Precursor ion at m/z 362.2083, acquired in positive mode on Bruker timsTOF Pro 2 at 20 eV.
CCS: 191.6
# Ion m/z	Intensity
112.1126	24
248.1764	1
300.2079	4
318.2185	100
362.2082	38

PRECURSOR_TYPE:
[M+H]+
Monoisotopic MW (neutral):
361.2002
Determine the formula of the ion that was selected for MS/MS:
C19H28N3O4+
What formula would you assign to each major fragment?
318.2185 C18H28N3O2+, 300.2079 C18H26N3O+, 112.1126 C7H14N+
How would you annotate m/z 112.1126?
C7H14N+
Observed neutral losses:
CO2 (carbon dioxide) to 318.2185
What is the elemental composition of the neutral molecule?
C19H27N3O4
double_bond_equivalents:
8
Which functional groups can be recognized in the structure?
carboxylic acid; amide; tertiary amine; benzene ring
Translate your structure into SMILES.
CC(C)(C(=O)O)C(=O)Nc1cccc(NC(=O)CN2CCCCCC2)c1
